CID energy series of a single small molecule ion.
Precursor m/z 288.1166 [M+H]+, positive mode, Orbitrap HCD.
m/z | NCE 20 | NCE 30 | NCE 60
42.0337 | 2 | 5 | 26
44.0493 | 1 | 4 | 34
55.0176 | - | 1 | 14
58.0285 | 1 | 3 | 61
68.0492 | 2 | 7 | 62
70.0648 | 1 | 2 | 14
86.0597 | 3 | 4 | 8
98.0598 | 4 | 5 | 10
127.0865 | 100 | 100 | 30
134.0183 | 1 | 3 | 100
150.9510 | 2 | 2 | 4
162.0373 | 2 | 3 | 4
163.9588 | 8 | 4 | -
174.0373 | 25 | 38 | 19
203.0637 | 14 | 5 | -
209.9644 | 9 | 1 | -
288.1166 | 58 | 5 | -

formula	C15H17N3OS
smiles	CNC(=O)C1CN(Cc2nc(-c3ccccc3)cs2)C1
